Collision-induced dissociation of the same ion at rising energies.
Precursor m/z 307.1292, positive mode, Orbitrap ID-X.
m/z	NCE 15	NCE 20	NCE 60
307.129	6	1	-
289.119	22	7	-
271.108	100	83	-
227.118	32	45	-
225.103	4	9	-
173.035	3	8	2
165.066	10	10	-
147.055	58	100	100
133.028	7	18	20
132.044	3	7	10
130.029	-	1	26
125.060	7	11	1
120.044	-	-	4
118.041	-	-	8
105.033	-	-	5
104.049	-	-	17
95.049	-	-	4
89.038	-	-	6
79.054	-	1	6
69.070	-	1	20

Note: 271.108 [C15H15N2O3+] is the top peak at low CE, replaced by 147.055 [C8H7N2O+] once the energy is high.
adduct: [M+H]+
fragments: 289.119 C15H17N2O4+, 271.108 C15H15N2O3+, 227.118 C14H15N2O+, 147.055 C8H7N2O+, 133.028 C8H5O2+, 130.029 C8H4NO+, 125.060 C7H9O2+, 104.049 C7H6N+
formula: C15H18N2O5
smiles: O=C(O)CCCCCC(=O)NN=Cc1ccccc1C(=O)O
name: IDE1
